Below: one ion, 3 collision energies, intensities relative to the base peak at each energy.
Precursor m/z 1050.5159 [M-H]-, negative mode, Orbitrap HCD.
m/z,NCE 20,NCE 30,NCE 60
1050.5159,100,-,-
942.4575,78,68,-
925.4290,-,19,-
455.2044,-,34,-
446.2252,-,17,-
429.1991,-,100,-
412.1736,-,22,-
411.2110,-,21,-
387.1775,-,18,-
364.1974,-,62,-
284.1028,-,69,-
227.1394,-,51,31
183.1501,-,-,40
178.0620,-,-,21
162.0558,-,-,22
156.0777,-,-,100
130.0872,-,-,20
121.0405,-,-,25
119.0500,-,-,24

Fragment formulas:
942.4575 C45H60N13O10-, 284.1028 C15H14N3O3-, 227.1394 C11H19N2O3-, 183.1501 C10H19N2O-, 130.0872 C6H12NO2-, 121.0405 C6H5N2O-, 119.0500 C8H7O-
Molecular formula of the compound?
C52H69N13O11
Likely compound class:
Organic acids and derivatives > Carboxylic acids and derivatives > Amino acids, peptides, and analogues
Structural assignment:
CCC(C)C(NC(=O)C1CCCN1C(=O)C(Cc1cnc[nH]1)NC(=O)C(CCCCNC(=O)C(CCCN=C(N)N)NC(=O)OCc1ccccc1)NC(=O)C(Cc1ccc(O)cc1)NC(=O)c1cccnc1)C(=O)O
